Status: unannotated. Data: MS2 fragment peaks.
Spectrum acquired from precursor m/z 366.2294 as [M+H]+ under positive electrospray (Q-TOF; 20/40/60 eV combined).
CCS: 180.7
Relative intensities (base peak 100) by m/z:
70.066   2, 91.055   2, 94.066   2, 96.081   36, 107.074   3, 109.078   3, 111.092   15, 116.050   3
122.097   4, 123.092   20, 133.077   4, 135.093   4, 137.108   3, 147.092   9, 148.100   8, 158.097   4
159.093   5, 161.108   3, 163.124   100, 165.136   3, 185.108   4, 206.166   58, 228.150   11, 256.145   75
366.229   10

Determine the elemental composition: C21H27N5O. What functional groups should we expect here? tertiary amine; benzene ring; pyrrolidine; pyrazole. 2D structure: Cc1ccccc1-c1noc(C(C)N2CCCC2c2c(C)nn(C)c2C)n1.
